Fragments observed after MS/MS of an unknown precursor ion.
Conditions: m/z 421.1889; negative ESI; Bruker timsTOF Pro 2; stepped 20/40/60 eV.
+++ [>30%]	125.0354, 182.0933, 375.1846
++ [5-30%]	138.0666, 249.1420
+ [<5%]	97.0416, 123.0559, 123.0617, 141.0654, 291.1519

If [M+HCOO]- is correct, the neutral compound is 421.1889 - 44.9982 = 376.1907 Da.
Elemental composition C19H25FN4O3 (-1.0 ppm, RDBE 9), picked from 70 formulas within 10 ppm.
Fragment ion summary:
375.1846 C19H24FN4O3-, loss of formic acid from the adduct (CH2O2)
249.1420 C14H18FN2O-, loss of C6H8N2O4
182.0933 C8H12N3O2-, loss of C12H14FNO3
138.0666 C6H8N3O-, loss of C14H18FNO4
125.0354 C5H5N2O2-, loss of C15H21FN2O3
Annotation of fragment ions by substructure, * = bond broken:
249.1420 *C(C)CN(*)C(=O)NC(C)Cc1ccc(F)cc1C
182.0933 *N1CC(C)OC(c2nc(C)no2)C1
125.0354 *CC(O*)c1nc(C)no1
The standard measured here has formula C19H25FN4O3 and structure Cc1noc(C2CN(C(=O)NC(C)Cc3ccc(F)cc3C)CC(C)O2)n1.
